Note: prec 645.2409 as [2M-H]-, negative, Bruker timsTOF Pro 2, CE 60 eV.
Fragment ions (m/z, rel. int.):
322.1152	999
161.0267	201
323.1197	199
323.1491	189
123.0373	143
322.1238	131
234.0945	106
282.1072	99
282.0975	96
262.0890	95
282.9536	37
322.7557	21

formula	C16H16F3N3O
smiles	Cc1ccccc1CC(=O)N1CCc2[nH]nc(C(F)(F)F)c2C1
